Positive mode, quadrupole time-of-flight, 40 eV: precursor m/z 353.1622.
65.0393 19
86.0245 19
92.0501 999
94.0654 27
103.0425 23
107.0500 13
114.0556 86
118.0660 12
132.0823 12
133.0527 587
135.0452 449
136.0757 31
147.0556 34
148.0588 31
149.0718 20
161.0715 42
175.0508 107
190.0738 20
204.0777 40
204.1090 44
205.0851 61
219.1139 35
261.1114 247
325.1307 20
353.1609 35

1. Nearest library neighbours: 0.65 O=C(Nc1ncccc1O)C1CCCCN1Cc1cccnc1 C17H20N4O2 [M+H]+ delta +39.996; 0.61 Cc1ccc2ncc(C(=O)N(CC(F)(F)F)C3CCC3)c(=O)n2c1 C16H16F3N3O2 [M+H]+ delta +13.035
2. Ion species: [M+H]+
3. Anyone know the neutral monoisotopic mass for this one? 352.1535
4. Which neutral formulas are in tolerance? C19H20N4O3 (+3.9 ppm), C14H26F2N4S2 (-5.0 ppm), C16H21F5N2O (-7.0 ppm); 54 CHNOPSFCl formulas within 10 ppm
5. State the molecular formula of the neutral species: C19H20N4O3
6. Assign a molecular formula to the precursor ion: C19H21N4O3+
7. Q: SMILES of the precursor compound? COc1ccc(-c2nnc(N3CCC(OCc4cccnc4)C3)o2)cc1
